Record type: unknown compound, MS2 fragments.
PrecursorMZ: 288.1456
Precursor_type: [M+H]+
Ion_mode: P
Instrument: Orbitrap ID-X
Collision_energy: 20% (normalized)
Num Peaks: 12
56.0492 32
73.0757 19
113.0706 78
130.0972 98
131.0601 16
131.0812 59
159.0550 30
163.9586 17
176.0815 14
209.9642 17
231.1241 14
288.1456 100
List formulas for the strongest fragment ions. 231.1241 C12H15N4O+; 176.0815 C9H10N3O+; 159.0550 C9H7N2O+; 131.0601 C8H7N2+; 130.0972 C5H12N3O+; 113.0706 C5H9N2O+; 73.0757 C3H9N2+; 56.0492 C3H6N+
What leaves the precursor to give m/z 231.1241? C2H3NO
Which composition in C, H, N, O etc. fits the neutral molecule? C14H17N5O2
What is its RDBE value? 9
Substructures: amide; urea; benzene ring; pyrazole
Resolved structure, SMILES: C(=O)(Cc1ccc2cn[nH]c2c1)N1CC(NC(=O)NC)C1
